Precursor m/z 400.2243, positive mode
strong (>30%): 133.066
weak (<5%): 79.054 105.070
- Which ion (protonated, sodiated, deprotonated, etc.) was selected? [M+H]+
- Monoisotopic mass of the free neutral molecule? 399.2158
- Formulas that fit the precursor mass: C19H30FN3O5 (+0.2 ppm), C23H25N7 (-0.3 ppm), C22H29N3O4 (+3.0 ppm), C16H34FN3O5S (-8.3 ppm); 64 CHNOPSFCl formulas within 10 ppm
- Determine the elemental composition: C22H29N3O4
- Give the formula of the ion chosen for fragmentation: C22H30N3O4+
- Identify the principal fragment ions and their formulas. 133.066 C9H9O+
- Annotation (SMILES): CCOC1(c2nc(C3CCCO3)no2)CCN(Cc2ccc3c(c2)CCO3)CC1
- Which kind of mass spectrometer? Bruker timsTOF Pro 2
- Energy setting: 40 eV
- Collision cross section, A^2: 199.5
